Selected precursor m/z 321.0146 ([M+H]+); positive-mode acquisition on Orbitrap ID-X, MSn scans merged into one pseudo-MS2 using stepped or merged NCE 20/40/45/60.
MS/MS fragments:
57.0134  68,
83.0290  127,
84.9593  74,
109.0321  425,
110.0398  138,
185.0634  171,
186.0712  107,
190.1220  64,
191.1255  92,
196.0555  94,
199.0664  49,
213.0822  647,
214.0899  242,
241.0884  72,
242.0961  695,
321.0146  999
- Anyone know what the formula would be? C13H10BrFN4
- Which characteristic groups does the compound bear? aniline nitrogen, benzene ring, aryl fluoride, aryl bromide
- Please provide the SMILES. Cc1cc2nn(-c3ccc(F)cc3)nc2c(Br)c1N
